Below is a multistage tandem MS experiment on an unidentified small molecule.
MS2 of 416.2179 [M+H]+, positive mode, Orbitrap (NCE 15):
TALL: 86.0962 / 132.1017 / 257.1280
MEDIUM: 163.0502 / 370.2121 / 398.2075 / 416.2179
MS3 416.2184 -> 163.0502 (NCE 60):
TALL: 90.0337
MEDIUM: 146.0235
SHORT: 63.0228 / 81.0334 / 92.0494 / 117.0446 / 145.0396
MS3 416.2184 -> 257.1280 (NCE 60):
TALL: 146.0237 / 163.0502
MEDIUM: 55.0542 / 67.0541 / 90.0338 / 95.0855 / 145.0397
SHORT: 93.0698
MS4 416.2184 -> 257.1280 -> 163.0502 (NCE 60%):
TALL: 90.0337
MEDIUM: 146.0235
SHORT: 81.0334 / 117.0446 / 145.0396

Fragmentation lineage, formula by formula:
C22H30N3O5+ -(C14H23NO3)-> C8H7N2O2+
C22H30N3O5+ -(C7H13NO3)-> C15H17N2O2+ -(C7H10)-> C8H7N2O2+
{"formula": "C22H29N3O5", "smiles": "CC(C)CC(NC(=O)C1CCC(Cn2c(=O)[nH]c3ccccc3c2=O)CC1)C(=O)O"}
